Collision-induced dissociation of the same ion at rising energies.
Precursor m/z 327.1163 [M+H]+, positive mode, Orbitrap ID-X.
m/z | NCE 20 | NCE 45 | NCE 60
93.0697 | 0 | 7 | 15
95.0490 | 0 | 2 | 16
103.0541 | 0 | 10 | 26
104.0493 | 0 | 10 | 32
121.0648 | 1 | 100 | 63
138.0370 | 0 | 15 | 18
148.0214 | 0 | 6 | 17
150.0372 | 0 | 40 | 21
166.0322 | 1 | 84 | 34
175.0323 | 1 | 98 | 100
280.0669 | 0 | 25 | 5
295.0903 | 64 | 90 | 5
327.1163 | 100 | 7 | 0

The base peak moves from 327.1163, C18H19N2O2S+, at the lowest energy to 175.0323, C9H7N2S+, at the highest.
fragments	295.0903 C17H15N2OS+, 280.0669 C16H12N2OS+, 175.0323 C9H7N2S+, 121.0648 C8H9O+, 103.0541 C8H7+, 95.0490 C6H7O+, 93.0697 C7H9+
formula	C18H18N2O2S
smiles	COCCc1ccc(Oc2ncnc3sc4c(c23)CCC4)cc1
